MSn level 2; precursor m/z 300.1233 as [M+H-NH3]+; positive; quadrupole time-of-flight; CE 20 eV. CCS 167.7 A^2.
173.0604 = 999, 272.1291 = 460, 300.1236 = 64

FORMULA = C17H20N2O4
FRAGMENTS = 272.1291 C16H18NO3+, 173.0604 C11H9O2+
RDBE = 9
SMILES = CCc1ccc2occ(C(=O)N3CCOC(C)C3C(N)=O)c2c1
NAME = (2R,3S)-4-(5-ethyl-1-benzofuran-3-carbonyl)-2-methylmorpholine-3-carboxamide
